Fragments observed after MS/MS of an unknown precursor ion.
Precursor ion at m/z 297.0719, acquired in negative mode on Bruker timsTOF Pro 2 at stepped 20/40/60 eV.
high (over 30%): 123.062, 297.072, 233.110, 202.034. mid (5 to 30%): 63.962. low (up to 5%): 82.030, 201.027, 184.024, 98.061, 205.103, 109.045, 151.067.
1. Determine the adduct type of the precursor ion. [M-H]-
2. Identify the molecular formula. C13H15FN2O3S
3. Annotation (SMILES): o1cc(C)c(CS(=O)(=O)NCc2ccc(F)c(C)c2)n1
